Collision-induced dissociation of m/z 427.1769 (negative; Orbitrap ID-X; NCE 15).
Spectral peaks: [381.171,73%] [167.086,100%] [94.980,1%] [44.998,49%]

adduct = [M+HCOO]-
precursor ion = C25H23N4O3-
formula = C24H22N4O
groups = amide; benzene ring; pyridine; pyrazole
smiles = c1cccc(C(C(=O)NCCn2cc(-c3cccnc3)cn2)c2ccccc2)c1
